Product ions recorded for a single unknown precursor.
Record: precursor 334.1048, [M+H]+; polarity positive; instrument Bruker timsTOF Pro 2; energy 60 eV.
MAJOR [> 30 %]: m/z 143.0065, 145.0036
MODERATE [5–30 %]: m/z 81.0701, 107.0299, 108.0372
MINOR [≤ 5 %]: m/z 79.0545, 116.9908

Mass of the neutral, [M+H]+ basis: 334.1048 - 1.0073 = 333.0975 Da
Even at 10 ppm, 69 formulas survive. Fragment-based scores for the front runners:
C11H22F2NO4PS 0.0 ppm, 100%
C10H16ClF4N5O -1.3 ppm, 100%
C13H15ClF3N5 +2.1 ppm, 100%
C11H14F3N7S -2.5 ppm, 100%
C15H21ClFNO2S +2.9 ppm, 100%
Explained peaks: C15H21ClFNO2S ties C13H15ClF3N5. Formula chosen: C15H21ClFNO2S (+2.9 ppm, RDBE 5).
Candidate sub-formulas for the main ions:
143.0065 C7H5ClF+, loss of C8H17NO2S
108.0372 C7H5F+, loss of C8H17ClNO2S
107.0299 C7H4F+, loss of C8H18ClNO2S
81.0701 C6H9+, loss of C9H13ClFNO2S
79.0545 C6H7+, loss of C9H15ClFNO2S
Fragment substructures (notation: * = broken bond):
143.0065 *C(*)c1cccc(Cl)c1F
Note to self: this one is CCC(NCC1CCS(=O)(=O)CC1)c1cccc(Cl)c1F, C15H21ClFNO2S.
